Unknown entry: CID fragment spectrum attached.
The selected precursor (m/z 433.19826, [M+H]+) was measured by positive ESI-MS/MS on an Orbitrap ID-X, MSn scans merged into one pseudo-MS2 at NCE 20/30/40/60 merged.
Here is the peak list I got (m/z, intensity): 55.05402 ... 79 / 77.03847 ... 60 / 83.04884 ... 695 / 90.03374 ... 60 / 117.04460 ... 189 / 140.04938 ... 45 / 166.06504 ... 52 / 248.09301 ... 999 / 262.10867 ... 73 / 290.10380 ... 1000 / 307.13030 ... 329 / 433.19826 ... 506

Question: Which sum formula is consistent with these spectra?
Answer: C23H24N6O3
Question: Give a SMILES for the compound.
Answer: C1COC2(CCN(C(=O)CCc3nnc4c5cc(-c6ccccc6)nn5ccn34)CC2)O1
